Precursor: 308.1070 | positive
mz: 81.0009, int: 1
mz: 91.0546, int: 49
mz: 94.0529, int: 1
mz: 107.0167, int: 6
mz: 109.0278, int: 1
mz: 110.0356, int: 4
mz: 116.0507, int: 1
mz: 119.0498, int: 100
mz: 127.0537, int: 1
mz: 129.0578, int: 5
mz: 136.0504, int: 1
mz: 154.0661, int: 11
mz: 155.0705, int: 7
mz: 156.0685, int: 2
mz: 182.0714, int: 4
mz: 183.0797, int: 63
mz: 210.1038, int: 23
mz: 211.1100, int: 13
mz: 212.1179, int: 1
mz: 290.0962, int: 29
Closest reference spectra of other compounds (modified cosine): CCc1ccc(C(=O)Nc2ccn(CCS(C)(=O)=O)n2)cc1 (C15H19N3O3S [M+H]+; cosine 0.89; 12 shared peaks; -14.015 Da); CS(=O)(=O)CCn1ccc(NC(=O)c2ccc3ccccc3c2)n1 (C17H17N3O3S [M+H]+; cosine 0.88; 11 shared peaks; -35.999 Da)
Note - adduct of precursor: [M+H]+
Which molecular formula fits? C14H17N3O3S
Output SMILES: Cc1ccccc1C(=O)Nc1ccn(CCS(C)(=O)=O)n1
Instrument: Bruker timsTOF Pro 2
Which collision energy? 40 eV
Collision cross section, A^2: 171.6
